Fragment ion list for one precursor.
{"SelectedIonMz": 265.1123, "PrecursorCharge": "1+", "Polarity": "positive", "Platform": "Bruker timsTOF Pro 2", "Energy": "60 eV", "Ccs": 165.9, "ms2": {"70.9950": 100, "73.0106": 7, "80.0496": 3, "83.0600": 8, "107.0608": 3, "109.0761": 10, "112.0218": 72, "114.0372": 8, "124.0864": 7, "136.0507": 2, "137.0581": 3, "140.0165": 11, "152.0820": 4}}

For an [M+H]+ ion, the uncharged species has mass 265.1123 - 1.0073 = 264.1050 Da.
With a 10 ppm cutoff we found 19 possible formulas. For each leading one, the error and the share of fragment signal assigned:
C12H16N4OS +2.0 ppm, 94%
C9H17FN4O2S -2.3 ppm, 93%
C10H21N2O2PS -4.2 ppm, 90%
C11H21ClN2OS -4.9 ppm, 84%
C11H20O5S +7.1 ppm, 45%
Tie-break: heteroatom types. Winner C12H16N4OS (+2.0 ppm, RDBE 7); runner-up C9H17FN4O2S needs more element kinds.
Consistent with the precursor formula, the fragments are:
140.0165 C6H6NOS+, loss of C6H11N3
124.0864 C6H10N3+, loss of C6H7NOS
114.0372 C5H8NS+, loss of C7H9N3O
112.0218 C5H6NS+, loss of C7H11N3O
109.0761 C6H9N2+, loss of C6H8N2OS
Product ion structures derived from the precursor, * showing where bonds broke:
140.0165 *C(=O)c1sc(C)nc1C
124.0864 *Nc1c(C)nn(C)c1C
114.0372 *c1sc(C)nc1C
112.0218 *c1sc(C)nc1C
The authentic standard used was 2,4-dimethyl-N-(1,3,5-trimethyl-1H-pyrazol-4-yl)-1,3-thiazole-5-carboxamide, C12H16N4OS, SMILES Cc1nc(C)c(C(=O)Nc2c(C)nn(C)c2C)s1.
